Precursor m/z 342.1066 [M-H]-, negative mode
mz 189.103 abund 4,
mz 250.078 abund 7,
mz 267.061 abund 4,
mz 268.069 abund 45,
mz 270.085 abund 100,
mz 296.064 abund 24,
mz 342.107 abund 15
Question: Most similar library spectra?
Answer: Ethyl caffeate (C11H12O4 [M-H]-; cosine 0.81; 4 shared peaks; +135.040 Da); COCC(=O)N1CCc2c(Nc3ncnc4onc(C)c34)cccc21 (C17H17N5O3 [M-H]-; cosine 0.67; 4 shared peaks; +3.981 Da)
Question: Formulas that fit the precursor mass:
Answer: C15H16F3N3O3 (-1.5 ppm), C18H15F2N3O2 (+1.9 ppm), C8H16F3N9OS (-3.5 ppm); 39 CHNOPSFCl formulas within 5 ppm
Question: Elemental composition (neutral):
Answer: C18H15F2N3O2
Question: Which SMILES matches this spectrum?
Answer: c1(F)cc(Nc2c(C(=O)OCC)cnc3nc(C)ccc23)ccc1F
Question: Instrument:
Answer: Orbitrap ID-X
Question: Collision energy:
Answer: NCE 45%
